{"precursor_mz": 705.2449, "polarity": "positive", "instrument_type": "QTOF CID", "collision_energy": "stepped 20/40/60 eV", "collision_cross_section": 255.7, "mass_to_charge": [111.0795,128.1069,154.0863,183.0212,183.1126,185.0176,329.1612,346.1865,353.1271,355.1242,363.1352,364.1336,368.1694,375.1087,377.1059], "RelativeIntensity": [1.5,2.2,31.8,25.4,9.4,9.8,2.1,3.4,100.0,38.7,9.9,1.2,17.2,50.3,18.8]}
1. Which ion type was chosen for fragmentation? [2M+H]+
2. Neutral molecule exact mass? 352.1190
3. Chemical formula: C17H21ClN2O4
4. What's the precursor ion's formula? C34H43Cl2N4O8+
5. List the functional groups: urea, benzene ring, pyrrolidine, aryl chloride
6. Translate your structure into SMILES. c12cc(CNC(=O)N3CCC4(CCOC4)C3)cc(Cl)c1OCCO2
